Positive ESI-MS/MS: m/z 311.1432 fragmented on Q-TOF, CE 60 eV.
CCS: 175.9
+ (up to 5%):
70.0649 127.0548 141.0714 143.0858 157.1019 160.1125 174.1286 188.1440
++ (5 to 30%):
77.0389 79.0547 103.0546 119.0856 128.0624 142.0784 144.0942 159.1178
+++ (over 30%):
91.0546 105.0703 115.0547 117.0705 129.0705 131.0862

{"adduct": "[M+H]+", "neutral_mass": "310.1351", "fragments": "129.0705 C10H9+; 117.0705 C9H9+; 115.0547 C9H7+; 105.0703 C8H9+; 91.0546 C7H7+", "diagnostic_ions": "91.0546 = benzyl/tropylium, 77.0389 = phenyl", "formula": "C15H22N2O3S", "smiles": "N1(C(=O)CS(=O)(=O)NC)CCC(c2ccccc2C)CC1"}
